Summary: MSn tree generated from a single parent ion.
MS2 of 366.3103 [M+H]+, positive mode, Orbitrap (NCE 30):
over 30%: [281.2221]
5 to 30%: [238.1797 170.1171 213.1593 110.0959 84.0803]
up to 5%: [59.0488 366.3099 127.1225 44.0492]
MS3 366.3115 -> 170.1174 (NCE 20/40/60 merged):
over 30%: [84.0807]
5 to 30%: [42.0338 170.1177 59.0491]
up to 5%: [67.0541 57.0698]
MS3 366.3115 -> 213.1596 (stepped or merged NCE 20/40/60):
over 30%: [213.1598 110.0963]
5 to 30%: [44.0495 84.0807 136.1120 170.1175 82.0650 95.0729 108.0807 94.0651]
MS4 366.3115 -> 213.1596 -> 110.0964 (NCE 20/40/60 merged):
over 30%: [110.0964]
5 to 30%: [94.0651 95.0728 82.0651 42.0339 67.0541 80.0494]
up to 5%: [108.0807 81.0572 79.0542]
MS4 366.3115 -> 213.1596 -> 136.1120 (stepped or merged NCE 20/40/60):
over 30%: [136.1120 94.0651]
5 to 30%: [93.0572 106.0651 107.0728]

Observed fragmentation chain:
C21H40N3O2+ -(C12H24N2)-> C9H16NO2+
C21H40N3O2+ -(C10H19N)-> C11H21N2O2+ -(C4H9NO2)-> C7H12N+
C21H40N3O2+ -(C10H19N)-> C11H21N2O2+ -(C2H7NO2)-> C9H14N+
Q: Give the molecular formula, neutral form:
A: C21H39N3O2
Q: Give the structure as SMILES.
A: CCC(OC1CCCC1)C(=O)NCC1(N2CCCCC2)CCN(C)CC1
